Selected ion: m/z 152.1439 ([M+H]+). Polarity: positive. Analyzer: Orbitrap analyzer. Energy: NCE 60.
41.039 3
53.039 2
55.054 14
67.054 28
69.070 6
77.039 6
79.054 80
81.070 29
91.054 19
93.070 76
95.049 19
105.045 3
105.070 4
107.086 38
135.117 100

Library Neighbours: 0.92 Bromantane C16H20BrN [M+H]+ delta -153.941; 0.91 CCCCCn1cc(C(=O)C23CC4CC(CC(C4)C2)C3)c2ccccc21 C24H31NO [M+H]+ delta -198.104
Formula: C10H17N
Precursor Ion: C10H18N+
Fragments: 135.117 C10H15+; 107.086 C8H11+; 105.070 C8H9+; 93.070 C7H9+; 91.054 C7H7+; 81.070 C6H9+; 79.054 C6H7+; 77.039 C6H5+
Class: Organonitrogen compounds / Amines
Groups: primary amine
Smiles: NC12CC3CC(CC(C3)C1)C2
Name: amantadine
